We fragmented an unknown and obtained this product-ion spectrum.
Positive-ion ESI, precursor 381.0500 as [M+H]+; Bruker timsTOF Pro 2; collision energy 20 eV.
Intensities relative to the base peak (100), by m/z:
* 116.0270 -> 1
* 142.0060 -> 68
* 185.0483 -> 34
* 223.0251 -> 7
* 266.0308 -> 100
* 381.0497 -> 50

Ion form [M+H]+; neutral M computed as 381.0500 - 1.0073 = 380.0427.
There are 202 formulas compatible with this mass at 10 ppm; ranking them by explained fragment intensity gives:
C14H12N4O7S +0.1 ppm, 100%
C12H6F2N8O5 -0.5 ppm, 100%
C22H8N2O5 -1.6 ppm, 100%
C14H13Cl2F3N4O +2.3 ppm, 100%
Fragment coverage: C14H13Cl2F3N4O equals C22H8N2O5. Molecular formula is C14H13Cl2F3N4O (+2.3 ppm, RDBE 8).
Explaining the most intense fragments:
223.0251 C8H7ClF3N2+, loss of C6H7ClN2O
185.0483 C8H10ClN2O+, loss of C6H4ClF3N2
142.0060 C6H5ClNO+, loss of C8H9ClF3N3
Interpreted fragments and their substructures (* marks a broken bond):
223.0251 *CCNc1ncc(C(F)(F)F)cc1Cl
185.0483 *CCNC(=O)c1cc(Cl)cn1C
142.0060 *C(=O)c1cc(Cl)cn1C
Which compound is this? 4-chloro-N-(2-{[3-chloro-5-(trifluoromethyl)pyridin-2-yl]amino}ethyl)-1-methyl-1H-pyrrole-2-carboxamide, C14H13Cl2F3N4O, SMILES c1(C(=O)NCCNc2ncc(C(F)(F)F)cc2Cl)cc(Cl)cn1C.
